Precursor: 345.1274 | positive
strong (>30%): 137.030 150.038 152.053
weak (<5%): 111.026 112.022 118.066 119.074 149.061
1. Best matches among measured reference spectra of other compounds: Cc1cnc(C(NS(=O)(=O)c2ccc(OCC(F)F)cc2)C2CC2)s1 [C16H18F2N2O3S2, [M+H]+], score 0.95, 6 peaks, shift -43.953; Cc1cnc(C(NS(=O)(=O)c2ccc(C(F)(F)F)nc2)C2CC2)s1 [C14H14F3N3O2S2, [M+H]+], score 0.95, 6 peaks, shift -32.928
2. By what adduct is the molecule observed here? [M+H]+
3. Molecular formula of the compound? C18H20N2O3S
4. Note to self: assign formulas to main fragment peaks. 152.053 C8H10NS+, 150.038 C8H8NS+, 137.030 C7H7NS+
5. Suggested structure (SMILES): Cc1csc(C(NC(=O)CCc2ccc(C(=O)O)cc2)C2CC2)n1
6. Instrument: Bruker timsTOF Pro 2
7. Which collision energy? 40 eV
8. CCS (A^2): 174.6
